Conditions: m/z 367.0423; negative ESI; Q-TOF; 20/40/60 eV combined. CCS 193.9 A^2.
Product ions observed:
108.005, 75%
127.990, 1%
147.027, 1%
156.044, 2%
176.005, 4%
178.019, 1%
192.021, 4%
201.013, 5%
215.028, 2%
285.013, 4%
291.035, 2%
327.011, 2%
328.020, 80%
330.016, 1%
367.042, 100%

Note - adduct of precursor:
[M-H]-
Give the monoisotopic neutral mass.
368.0499
Any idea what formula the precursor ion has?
C18H12ClN4OS-
Base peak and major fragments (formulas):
328.020 C15H9ClN4OS-; 201.013 C10H5N2OS-; 108.005 C6H4S-
Which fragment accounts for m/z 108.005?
C6H4S-
What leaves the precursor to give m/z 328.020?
C3H3
Formula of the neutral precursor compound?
C18H13ClN4OS
What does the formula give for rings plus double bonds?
14
Functional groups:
amide, thioether, benzene ring, pyridine, pyrazole, aryl chloride, alkyne
Structure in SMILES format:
C#CCSc1cccc(C(=O)Nc2ccn(-c3ncccc3Cl)n2)c1
